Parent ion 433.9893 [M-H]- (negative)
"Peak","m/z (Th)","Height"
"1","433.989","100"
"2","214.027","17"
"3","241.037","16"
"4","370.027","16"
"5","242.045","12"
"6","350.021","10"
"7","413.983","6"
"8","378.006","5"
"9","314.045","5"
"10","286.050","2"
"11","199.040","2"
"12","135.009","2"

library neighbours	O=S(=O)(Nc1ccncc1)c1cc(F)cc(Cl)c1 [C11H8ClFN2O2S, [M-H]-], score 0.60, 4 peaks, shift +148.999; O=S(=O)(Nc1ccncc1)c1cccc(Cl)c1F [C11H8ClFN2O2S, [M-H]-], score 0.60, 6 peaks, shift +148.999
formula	C19H11ClFNO6S
neutral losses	FH (hydrogen fluoride) to 413.983
groups	phenol, aniline nitrogen, sulfonamide, benzene ring, aryl fluoride, aryl chloride
smiles	c1(=O)c2c(O)cccc2oc2cc(NS(=O)(=O)c3cccc(Cl)c3F)cc(O)c12
name	PGAM1-IN-1
instrument	Orbitrap ID-X, MSn scans merged into one pseudo-MS2
collision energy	stepped or merged NCE 20/40/45/60
